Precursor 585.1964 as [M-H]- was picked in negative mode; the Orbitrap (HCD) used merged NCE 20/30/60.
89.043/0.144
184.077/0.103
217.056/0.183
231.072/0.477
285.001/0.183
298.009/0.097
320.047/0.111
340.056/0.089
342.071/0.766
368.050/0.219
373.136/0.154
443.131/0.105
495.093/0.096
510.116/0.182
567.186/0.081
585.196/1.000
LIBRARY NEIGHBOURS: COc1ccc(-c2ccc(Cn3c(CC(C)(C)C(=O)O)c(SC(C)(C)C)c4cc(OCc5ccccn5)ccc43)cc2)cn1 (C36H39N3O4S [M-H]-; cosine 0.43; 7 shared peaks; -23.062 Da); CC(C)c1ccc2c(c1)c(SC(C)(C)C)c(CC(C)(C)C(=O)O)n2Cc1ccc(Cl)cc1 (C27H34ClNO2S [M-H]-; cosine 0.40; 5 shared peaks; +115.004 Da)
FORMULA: C34H35ClN2O3S
FRAGMENTS: 567.186 C34H32ClN2O2S-; 495.093 C29H20ClN2O2S-; 342.071 C19H17ClNOS-; 340.056 C19H15ClNOS-; 89.043 C4H9S-
SMILES: CC(C)(C)Sc1c(CC(C)(C)C(=O)O)n(Cc2ccc(Cl)cc2)c2ccc(OCc3ccc4ccccc4n3)cc12
NAME: Quiflapon
